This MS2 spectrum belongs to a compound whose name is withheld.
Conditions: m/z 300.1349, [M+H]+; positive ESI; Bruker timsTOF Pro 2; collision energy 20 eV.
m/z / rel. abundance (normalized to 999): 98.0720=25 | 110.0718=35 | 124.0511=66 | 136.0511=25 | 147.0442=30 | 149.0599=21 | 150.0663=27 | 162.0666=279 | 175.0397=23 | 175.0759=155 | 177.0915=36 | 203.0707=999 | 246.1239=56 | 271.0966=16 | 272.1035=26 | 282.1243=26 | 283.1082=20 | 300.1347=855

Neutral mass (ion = [M+H]+): 300.1349 - 1.0073 = 299.1276 Da.
31 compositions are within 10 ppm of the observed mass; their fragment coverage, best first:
C9H17N9OS -0.2 ppm, 100%
C16H17N3O3 +2.1 ppm, 100%
C11H18ClN7O +5.0 ppm, 100%
Equal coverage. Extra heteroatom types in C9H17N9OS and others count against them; C16H17N3O3 stands (+2.1 ppm, RDBE 10).
Key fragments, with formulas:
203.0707 C12H11O3+, loss of C4H7N3
177.0915 C11H13O2+, loss of C5H5N3O
175.0759 C11H11O2+, loss of C5H7N3O
162.0666 C8H8N3O+, loss of C8H10O2
124.0511 C5H6N3O+, loss of C11H12O2
Structure: CCOc1ccc2c(c1)C=C(C(=O)Nc1cnn(C)c1)CO2 (C16H17N3O3).
